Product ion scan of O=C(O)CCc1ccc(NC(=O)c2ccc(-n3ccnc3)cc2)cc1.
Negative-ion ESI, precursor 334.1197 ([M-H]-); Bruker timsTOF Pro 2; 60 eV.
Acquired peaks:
{143.061[1.00] 142.053[0.34] 141.044[0.05] 120.081[0.02] 118.030[0.03] 116.050[0.05] 92.051[0.36] 90.034[0.03] 67.030[0.14]}
CCS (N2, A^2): 190.6
